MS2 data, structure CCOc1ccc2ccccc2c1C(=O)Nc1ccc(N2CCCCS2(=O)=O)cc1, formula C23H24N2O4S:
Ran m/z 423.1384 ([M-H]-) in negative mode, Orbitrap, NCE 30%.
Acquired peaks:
Peak m/z: 63.9617 64.9696 313.1329 357.1591
intensity: 1.00 0.37 0.12 0.15
ion: - [HO2S-] - -
